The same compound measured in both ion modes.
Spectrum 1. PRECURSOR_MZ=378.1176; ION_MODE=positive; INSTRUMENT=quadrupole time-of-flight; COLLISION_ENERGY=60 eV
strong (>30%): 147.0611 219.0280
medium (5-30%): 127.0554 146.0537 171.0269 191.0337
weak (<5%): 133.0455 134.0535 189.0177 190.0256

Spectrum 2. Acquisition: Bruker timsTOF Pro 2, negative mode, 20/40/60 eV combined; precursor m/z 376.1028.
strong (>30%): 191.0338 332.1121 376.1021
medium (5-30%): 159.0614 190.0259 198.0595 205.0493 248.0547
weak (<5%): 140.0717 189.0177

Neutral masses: 377.1103 from 378.1176 as [M+H]+; 377.1101 from 376.1028 as [M-H]-.
Neutral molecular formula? C19H20FNO4S. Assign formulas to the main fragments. from the [M-H]- precursor, 332.1121 C18H19FNO2S-, 248.0547 C13H11FNOS-, 198.0595 C9H12NO2S-, 191.0338 C11H8FS-, 190.0259 C11H7FS-. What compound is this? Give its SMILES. Cc1sc(C(=O)N(CC(=O)O)C2CCOCC2)cc1-c1ccc(F)cc1.
